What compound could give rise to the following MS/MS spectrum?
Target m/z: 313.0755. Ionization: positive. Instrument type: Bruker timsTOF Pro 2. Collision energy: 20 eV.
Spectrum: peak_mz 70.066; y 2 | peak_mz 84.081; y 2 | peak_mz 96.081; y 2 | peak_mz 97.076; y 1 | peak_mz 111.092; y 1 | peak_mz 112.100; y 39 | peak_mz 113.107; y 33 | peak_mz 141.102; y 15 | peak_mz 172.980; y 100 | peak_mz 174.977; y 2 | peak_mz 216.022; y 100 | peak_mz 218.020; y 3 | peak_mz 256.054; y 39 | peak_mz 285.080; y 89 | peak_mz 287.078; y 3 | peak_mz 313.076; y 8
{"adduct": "[M+H]+", "formula": "C14H14ClFN2O3", "smiles": "O=C(c1cc(F)c(O)c(Cl)c1)N1CCN(C2CC2)C(=O)C1"}
